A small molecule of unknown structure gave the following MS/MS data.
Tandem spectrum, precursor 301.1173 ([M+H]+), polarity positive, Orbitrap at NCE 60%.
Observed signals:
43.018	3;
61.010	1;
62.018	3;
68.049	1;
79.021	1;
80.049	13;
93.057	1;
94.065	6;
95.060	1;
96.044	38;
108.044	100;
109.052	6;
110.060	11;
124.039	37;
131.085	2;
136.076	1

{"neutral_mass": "300.1110", "precursor_ion": "C16H17N2O4+", "fragments": "124.039 C6H6NO2+, 108.044 C6H6NO+, 96.044 C5H6NO+", "formula": "C16H16N2O4", "rdbe": "10", "groups": "amide, phenol, benzene ring", "smiles": "Oc1cc(NC(C)=O)ccc1Oc1ccc(NC(C)=O)cc1"}
